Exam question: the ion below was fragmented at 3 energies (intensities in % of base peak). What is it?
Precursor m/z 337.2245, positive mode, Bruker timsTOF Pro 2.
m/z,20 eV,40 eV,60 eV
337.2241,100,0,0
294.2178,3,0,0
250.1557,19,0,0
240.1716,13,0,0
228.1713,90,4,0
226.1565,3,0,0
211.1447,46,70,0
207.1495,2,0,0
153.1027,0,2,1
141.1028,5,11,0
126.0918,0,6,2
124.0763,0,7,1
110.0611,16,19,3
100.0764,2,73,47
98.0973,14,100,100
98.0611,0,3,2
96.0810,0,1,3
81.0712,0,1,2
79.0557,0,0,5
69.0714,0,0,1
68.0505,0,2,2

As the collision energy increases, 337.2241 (C17H29N4O3+) gives way to 98.0973 (C6H12N+) as the dominant ion.
Ion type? [M+H]+
Main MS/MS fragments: 250.1557 C13H20N3O2+, 240.1716 C12H22N3O2+, 228.1713 C11H22N3O2+, 211.1447 C11H19N2O2+, 141.1028 C7H13N2O+, 110.0611 C6H8NO+, 100.0764 C5H10NO+, 98.0973 C6H12N+
Which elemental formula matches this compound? C17H28N4O3
Suggested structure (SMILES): Cc1noc(C)c1CNC(=O)N1CCC(CN2CCOCC2)CC1
Name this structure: N-[(3,5-dimethyl-1,2-oxazol-4-yl)methyl]-4-[(morpholin-4-yl)methyl]piperidine-1-carboxamide
